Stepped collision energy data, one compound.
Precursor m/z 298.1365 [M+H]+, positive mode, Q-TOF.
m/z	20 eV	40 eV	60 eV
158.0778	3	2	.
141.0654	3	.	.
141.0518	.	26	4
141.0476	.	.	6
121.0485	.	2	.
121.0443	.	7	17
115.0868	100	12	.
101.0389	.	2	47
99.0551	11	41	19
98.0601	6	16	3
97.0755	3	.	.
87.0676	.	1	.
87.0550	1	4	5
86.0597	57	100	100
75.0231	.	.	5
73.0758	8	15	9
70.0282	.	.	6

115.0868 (C5H11N2O+) is most intense at low collision energy but is overtaken by 86.0597 (C4H8NO+) at high collision energy.
1. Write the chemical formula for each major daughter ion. 141.0518 C8H7F2+; 121.0443 C8H6F+; 115.0868 C5H11N2O+; 101.0389 C8H5+; 99.0551 C4H7N2O+; 98.0601 C5H8NO+; 86.0597 C4H8NO+; 73.0758 C3H9N2+
2. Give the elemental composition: C14H17F2N3O2
3. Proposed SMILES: O=C1CCN(C(=O)NCCc2cc(F)ccc2F)CCN1
4. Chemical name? N-[2-(2,5-difluorophenyl)ethyl]-5-oxo-1,4-diazepane-1-carboxamide
